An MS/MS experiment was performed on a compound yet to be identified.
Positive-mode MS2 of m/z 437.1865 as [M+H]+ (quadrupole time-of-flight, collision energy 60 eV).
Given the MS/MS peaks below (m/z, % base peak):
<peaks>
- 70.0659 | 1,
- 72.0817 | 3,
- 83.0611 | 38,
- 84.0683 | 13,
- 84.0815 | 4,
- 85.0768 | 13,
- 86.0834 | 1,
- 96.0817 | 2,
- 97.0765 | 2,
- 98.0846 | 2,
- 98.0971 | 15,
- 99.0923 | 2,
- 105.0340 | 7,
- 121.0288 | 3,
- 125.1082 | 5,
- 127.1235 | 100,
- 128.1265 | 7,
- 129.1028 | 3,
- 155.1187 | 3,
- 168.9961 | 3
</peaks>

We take [M+H]+, so the intact neutral weighs 437.1865 - 1.0073 = 436.1792 Da.
186 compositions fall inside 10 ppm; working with C20H28N4O5S (+2.7 ppm; RDBE 9).
Going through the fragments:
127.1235 C7H15N2+, loss of C13H14N2O5S
125.1082 C7H13N2+, loss of C13H16N2O5S
105.0340 C7H5O+, loss of C13H24N4O4S; benzoyl
98.0971 C6H12N+, loss of C14H17N3O5S
85.0768 C4H9N2+, loss of C16H20N2O5S
84.0815 C5H10N+, loss of C15H19N3O5S
83.0611 C4H7N2+, loss of C16H22N2O5S
Correct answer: CCC(CO)N1CCN(S(=O)(=O)c2cccc(C(=O)Nc3c(C)noc3C)c2)CC1 with formula C20H28N4O5S
